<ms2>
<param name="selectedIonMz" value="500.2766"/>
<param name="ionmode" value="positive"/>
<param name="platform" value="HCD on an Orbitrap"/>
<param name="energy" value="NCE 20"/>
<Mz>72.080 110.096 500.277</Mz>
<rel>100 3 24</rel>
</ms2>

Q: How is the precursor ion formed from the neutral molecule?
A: [M+H]+
Q: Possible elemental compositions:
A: C28H33N7O2 (-0.5 ppm), C30H42ClNOS (+3.5 ppm), C22H37F4N3O5 (+4.8 ppm); 75 CHNOPSFCl formulas within 5 ppm
Q: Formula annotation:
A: C28H33N7O2
Q: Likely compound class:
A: N-alkylindoles
Q: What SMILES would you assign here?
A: C=CC(=O)Nc1cc(Nc2nccc(-c3cn(C)c4ccccc34)n2)c(OC)cc1N(C)CCN(C)C
Q: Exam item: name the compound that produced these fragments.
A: osimertinib
